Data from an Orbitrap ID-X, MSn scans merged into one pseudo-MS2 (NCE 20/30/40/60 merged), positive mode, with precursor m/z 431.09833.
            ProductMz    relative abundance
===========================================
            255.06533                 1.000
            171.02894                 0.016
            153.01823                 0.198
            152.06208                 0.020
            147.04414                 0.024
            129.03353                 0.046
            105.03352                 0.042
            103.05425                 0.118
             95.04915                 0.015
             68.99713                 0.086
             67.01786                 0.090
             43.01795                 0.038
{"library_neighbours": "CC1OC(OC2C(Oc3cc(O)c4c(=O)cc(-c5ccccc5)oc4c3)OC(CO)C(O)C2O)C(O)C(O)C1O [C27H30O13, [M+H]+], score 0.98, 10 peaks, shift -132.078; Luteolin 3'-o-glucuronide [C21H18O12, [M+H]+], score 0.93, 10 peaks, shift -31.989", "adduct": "[M+H]+", "candidate_formulas": "C16H15FN10S2 (+0.9 ppm), C21H18O10 (+2.5 ppm), C23H24ClO2PS (-2.9 ppm); 153 CHNOPSFCl formulas within 5 ppm", "formula": "C21H18O10", "class": "Phenylpropanoids and polyketides > Flavonoids > Flavonoid glycosides", "np_class": "Shikimates and Phenylpropanoids > Flavonoids > Flavones", "name": "Chrysin 7-glucuronide", "smiles": "O=C(O)C1OC(Oc2cc(O)c3c(=O)cc(-c4ccccc4)oc3c2)C(O)C(O)C1O", "reported_from": "Scutellaria comosa, Scutellaria schachristanica, Scutellaria scandens and 8 more"}
